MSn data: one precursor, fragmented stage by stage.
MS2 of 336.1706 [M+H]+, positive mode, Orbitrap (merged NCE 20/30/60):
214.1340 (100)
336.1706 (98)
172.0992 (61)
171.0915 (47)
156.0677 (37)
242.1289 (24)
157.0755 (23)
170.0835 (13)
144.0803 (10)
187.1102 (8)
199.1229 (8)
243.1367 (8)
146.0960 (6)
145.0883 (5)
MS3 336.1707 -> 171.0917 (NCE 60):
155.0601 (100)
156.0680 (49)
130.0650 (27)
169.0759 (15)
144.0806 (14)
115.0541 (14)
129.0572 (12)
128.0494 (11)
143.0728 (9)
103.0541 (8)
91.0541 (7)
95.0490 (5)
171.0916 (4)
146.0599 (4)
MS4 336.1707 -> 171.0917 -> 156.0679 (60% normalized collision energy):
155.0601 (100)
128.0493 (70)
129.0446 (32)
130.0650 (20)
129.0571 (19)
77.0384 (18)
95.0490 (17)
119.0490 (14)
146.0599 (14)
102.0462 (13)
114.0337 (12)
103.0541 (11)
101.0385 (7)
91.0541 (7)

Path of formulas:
C20H22N3O2+ -(C9H11NO2)-> C11H11N2+ -(CH3)-> C10H8N2+
{"formula": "C20H21N3O2", "smiles": "Cc1c(C=NNC(=O)C(C)Oc2ccccc2)c2ccccc2n1C"}
